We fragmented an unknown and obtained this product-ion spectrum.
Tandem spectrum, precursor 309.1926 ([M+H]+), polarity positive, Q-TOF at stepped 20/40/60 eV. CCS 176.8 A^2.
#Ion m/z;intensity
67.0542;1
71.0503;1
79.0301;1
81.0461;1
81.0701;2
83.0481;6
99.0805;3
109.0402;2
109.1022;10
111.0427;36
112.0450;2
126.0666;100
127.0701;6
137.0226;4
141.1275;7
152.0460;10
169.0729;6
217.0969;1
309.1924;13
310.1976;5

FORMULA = C15H24N4O3
SMILES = C1(NC(=O)Nc2ncncc2OC)CC(OC)C1(CC)CC
